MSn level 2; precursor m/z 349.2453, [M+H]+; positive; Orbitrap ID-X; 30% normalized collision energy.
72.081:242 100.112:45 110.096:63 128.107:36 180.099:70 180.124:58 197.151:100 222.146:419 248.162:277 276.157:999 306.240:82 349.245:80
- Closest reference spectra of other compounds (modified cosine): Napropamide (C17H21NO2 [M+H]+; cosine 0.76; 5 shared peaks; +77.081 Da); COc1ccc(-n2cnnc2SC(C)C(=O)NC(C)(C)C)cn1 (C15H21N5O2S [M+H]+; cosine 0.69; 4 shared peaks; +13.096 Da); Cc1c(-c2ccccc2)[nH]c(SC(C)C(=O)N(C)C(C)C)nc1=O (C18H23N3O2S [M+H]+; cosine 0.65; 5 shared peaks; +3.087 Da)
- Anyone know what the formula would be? C16H28N8O
- Fragment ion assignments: 276.157 C12H18N7O+, 248.162 C11H18N7+, 222.146 C9H16N7+, 197.151 C8H17N6+, 72.081 C4H10N+
- Enter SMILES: CCNc1nc(NC(C)C)nc(N(C#N)C(C)C(=O)N(CC)CC)n1
